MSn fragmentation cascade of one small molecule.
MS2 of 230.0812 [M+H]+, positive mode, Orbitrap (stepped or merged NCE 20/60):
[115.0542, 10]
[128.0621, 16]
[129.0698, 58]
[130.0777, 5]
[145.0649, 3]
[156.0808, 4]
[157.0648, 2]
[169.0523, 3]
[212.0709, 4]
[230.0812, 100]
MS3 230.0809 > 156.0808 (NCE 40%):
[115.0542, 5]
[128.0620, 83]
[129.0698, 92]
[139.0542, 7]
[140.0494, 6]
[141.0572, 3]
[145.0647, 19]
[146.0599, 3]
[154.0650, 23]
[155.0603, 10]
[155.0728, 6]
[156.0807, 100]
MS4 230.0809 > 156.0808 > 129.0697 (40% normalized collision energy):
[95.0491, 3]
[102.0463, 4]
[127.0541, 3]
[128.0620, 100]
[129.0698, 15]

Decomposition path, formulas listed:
C13H12NO3+ -(C2H2O3)-> C11H10N+ -(CHN)-> C10H9+
Identify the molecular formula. C13H11NO3. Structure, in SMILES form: c1cccc(-c2cc(C(=O)O)c(=O)[nH]c2C)c1.
